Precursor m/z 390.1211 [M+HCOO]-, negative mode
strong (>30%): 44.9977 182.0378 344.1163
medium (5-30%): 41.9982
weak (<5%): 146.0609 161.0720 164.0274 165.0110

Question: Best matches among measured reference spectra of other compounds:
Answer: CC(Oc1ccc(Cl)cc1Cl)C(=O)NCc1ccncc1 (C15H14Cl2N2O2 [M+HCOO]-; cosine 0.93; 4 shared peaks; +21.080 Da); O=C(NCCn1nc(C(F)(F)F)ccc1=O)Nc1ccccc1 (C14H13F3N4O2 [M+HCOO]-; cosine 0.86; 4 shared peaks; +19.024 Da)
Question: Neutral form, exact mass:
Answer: 345.1244
Question: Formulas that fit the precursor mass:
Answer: C11H17ClFN9O (+0.1 ppm), C19H15N5O2 (+0.9 ppm), C19H23NOS2 (+2.3 ppm), C11H19N7O4S (+2.8 ppm), C18H20ClN3O2 (-4.4 ppm); 34 CHNOPSFCl formulas within 5 ppm
Question: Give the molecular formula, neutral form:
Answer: C18H20ClN3O2
Question: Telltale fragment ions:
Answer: 41.9982 = cyanate
Question: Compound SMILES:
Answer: Cn1nc2c(cc1=O)CC(NC(=O)CCc1cccc(Cl)c1)CC2
Question: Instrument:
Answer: Orbitrap ID-X, MSn scans merged into one pseudo-MS2
Question: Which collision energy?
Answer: NCE 15/20/40/60 merged
